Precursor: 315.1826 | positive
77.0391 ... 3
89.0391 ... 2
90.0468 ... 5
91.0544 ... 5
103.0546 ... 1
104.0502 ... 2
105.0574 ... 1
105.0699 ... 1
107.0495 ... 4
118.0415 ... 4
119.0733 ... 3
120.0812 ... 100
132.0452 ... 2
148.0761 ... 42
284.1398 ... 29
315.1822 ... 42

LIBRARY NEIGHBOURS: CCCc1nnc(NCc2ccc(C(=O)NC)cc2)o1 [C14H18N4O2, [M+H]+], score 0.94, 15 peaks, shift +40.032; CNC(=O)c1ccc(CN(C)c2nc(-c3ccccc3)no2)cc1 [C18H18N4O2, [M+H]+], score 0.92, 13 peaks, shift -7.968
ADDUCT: [M+H]+
CANDIDATE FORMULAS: C11H28Cl2N6 (+0.2 ppm), C17H22N4O2 (+3.3 ppm), C16H26O6 (+7.6 ppm); 27 CHNOPSFCl formulas within 10 ppm
FORMULA: C17H22N4O2
DIAGNOSTIC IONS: 91.0544 = benzyl/tropylium, 77.0391 = phenyl
GROUPS: amide, benzene ring
SMILES: CNC(=O)c1ccc(CNc2nnc(CC3CCCC3)o2)cc1
INSTRUMENT: Bruker timsTOF Pro 2
COLLISION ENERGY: stepped 20/40/60 eV
CCS: 186.2
